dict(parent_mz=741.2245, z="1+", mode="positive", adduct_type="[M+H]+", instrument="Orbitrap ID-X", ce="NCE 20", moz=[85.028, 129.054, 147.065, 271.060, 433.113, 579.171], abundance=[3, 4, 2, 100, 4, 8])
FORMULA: C33H40O19
GROUPS: phenol; alcohol; glycoside; benzene ring
SMILES: CC1OC(OC2C(Oc3cc(O)c4c(=O)cc(-c5ccc(O)cc5)oc4c3)OC(COC3OC(CO)C(O)C(O)C3O)C(O)C2O)C(O)C(O)C1O
